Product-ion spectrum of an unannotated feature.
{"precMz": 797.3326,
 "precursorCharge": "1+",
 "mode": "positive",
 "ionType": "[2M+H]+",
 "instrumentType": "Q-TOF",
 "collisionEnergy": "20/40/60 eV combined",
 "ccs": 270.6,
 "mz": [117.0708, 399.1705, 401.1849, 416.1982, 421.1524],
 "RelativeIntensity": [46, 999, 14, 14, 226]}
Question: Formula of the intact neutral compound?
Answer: C25H22N2O3
Question: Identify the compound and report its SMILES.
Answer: O=C(NCC1Cc2ccccc21)C(=O)Nc1cccc(-c2ccc3c(c2)CCO3)c1
